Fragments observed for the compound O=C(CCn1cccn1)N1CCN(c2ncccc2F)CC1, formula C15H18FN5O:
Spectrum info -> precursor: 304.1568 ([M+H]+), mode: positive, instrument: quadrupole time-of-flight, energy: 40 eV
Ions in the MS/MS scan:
# strong (> 30 %)
139.0670 [C7H8FN2+], 182.1095 [C9H13FN3+]
# medium (5–30 %)
69.0456 [C3H5N2+], 98.0607 [C5H8NO+], 123.0557 [C6H7N2O+], 165.0829 [C9H10FN2+], 193.0779 [C10H10FN2O+], 236.1201 [C12H15FN3O+]
CCS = 172.1
